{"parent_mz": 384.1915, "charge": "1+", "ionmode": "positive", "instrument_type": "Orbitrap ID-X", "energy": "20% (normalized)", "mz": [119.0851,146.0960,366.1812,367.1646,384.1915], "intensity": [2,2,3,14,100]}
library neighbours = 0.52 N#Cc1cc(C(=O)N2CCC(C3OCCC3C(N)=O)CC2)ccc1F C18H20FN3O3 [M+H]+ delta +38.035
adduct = [M+NH4]+
formula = C21H22N2O4
fragments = 367.1646 C21H23N2O4+
class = Benzenoids > Benzene and substituted derivatives > Anilides
smiles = CCOc1ccc2oc(C)c(C(=O)Nc3ccc(N(C)C(C)=O)cc3)c2c1
name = 5-ETHOXY-2-METHYL-N-[4-(N-METHYLACETAMIDO)PHENYL]-1-BENZOFURAN-3-CARBOXAMIDE
